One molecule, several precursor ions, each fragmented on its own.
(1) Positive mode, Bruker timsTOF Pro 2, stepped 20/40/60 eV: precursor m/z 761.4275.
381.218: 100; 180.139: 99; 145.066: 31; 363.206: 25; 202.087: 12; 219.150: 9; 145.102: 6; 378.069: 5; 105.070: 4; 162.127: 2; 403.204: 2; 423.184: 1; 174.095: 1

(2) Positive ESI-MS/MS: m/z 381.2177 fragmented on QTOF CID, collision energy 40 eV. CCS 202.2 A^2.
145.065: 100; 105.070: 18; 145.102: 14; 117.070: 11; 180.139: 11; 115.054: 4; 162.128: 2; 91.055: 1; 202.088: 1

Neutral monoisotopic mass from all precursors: 380.2101 from 761.4275 as [2M+H]+; 380.2104 from 381.2177 as [M+H]+.
Question: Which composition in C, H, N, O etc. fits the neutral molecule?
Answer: C23H28N2O3
Question: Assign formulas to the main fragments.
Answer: from the [M+H]+ precursor, 180.139 C11H18NO+, 145.102 C11H13+, 145.065 C10H9O+, 117.070 C9H9+, 105.070 C8H9+
Question: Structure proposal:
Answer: Cc1ccc(CC(CO)CNC(=O)CNC(=O)c2ccc3c(c2)CCC3)cc1
Question: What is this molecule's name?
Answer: 2-[(2,3-dihydro-1H-inden-5-yl)formamido]-N-{3-hydroxy-2-[(4-methylphenyl)methyl]propyl}acetamide
